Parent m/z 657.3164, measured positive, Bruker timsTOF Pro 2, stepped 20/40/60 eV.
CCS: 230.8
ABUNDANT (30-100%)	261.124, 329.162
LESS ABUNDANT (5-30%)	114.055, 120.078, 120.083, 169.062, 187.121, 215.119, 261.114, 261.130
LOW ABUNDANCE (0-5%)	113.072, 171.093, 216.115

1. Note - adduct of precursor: [2M+H]+
2. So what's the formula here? C17H20N4O3
3. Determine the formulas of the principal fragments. 329.162 C17H21N4O3+, 261.124 C14H17N2O3+, 215.119 C13H15N2O+, 187.121 C12H15N2+, 169.062 C7H9N2O3+
4. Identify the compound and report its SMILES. O=C(O)C1CCC(C(=O)NCc2ccc(Cn3cccn3)cc2)N1
